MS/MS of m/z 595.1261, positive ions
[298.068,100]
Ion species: [2M+H]+
Deduce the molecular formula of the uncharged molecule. C12H15N3O2S2
Instrument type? Bruker timsTOF Pro 2
CE: 20 eV
CCS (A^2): 279.9
